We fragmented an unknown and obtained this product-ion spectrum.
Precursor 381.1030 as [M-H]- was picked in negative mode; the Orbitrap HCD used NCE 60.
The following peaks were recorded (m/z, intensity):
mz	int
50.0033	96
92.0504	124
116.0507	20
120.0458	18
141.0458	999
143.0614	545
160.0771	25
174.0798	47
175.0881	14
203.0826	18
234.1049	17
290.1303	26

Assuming [M-H]-, subtracting the adduct gives 381.1030 + 1.0073 = 382.1103 Da for the neutral.
Filtering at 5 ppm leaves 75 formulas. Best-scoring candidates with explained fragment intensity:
C10H20FN8O3PS +0.5 ppm, 100%
C19H18N4O3S +0.8 ppm, 100%
C18H20ClFN2O4 +1.9 ppm, 99%
Result: C19H18N4O3S (+0.8 ppm, RDBE 13). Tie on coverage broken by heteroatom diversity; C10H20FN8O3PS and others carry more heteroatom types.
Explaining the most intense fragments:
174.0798 C10H10N2O-, loss of C9H7N2O2S
143.0614 C9H7N2-, loss of C10H10N2O3S
141.0458 C9H5N2-, loss of C10H12N2O3S
92.0504 C6H6N-, loss of C13H11N3O3S
50.0033 C3N-, loss of C16H17N3O3S
Fragment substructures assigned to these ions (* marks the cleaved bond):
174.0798 *Nc1ccc2c(c1)CCCC(=O)N2
143.0614 *c1cnn(-c2ccccc2)c1
141.0458 *c1cnn(-c2ccccc2)c1
Identified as n1(-c2ccccc2)cc(S(=O)(=O)Nc2ccc3c(c2)CCCC(=O)N3)cn1 (molecular formula C19H18N4O3S).
